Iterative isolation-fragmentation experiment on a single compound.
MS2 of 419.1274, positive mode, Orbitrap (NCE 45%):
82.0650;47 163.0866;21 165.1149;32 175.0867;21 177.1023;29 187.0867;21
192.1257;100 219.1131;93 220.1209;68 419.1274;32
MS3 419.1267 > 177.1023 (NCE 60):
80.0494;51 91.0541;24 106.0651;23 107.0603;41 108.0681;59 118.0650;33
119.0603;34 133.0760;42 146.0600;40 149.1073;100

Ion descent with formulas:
C20H23N2O6S+ -(C10H10O5S)-> C10H13N2O+
1. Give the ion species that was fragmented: [M+H]+
2. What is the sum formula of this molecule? C20H22N2O6S
3. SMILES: COc1cc(NS(=O)(=O)c2ccc3c(c2)OCCO3)ccc1N1CCCCC1=O
